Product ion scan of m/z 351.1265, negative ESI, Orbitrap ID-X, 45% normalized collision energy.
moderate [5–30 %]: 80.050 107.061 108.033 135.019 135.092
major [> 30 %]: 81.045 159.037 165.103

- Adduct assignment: [M-H]-
- Candidate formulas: C16H18F2N4O3 (-2.6 ppm), C8H20ClF3N8O2 (-3.4 ppm), C11H24N6O3S2 (-3.8 ppm), C15H26Cl2N2O3 (+4.9 ppm); 39 CHNOPSFCl formulas within 5 ppm
- Which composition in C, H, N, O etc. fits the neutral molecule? C16H18F2N4O3
- Which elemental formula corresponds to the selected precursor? C16H17F2N4O3-
- Major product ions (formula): 165.103 C9H13N2O-; 135.092 C8H11N2-; 81.045 C4H5N2-
- Which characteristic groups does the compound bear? amide; pyridine; pyrazole
- Compound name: N-[6-(difluoromethoxy)pyridin-3-yl]-5-methyl-1-(oxan-4-yl)-1H-pyrazole-4-carboxamide
- Putative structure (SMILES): Cc1c(C(=O)Nc2ccc(OC(F)F)nc2)cnn1C1CCOCC1
